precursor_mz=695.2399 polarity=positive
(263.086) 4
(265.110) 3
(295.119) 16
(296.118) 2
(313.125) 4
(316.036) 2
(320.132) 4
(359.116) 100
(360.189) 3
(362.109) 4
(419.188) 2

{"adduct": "[2M+Na]+", "neutral_mass": "336.1256", "formula": "C15H20N4O3S", "instrument": "Bruker timsTOF Pro 2", "collision_energy": "stepped 20/40/60 eV", "ccs": "245.6"}
